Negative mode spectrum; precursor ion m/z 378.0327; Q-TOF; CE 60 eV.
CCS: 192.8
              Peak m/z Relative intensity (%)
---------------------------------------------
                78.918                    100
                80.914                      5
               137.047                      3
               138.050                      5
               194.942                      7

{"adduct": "[M-H]-", "formula": "C17H18BrNO4", "precursor_ion": "C17H17BrNO4-", "fragments": "194.942 C8H4BrO-; 137.047 C7H7NO2-; 78.918 Br-", "diagnostic_ions": "78.918 = bromide", "groups": "carboxylic acid; amide; benzene ring; piperidine; furan; aryl bromide", "smiles": "O=C(O)CCC1CCCN(C(=O)c2cc3cccc(Br)c3o2)C1", "name": "3-[1-(7-bromo-1-benzofuran-2-carbonyl)piperidin-3-yl]propanoic acid"}
